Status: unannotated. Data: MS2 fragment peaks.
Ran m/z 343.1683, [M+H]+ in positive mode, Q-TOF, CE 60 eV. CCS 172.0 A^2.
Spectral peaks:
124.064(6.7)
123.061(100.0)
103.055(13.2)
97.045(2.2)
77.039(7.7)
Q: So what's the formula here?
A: C17H19FN6O
Q: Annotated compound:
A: 3-(6-amino-9H-purin-9-yl)-N-[(4-fluoro-2-methylphenyl)methyl]-N-methylpropanamide
Q: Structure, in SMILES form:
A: Cc1cc(F)ccc1CN(C)C(=O)CCn1cnc2c(N)ncnc21
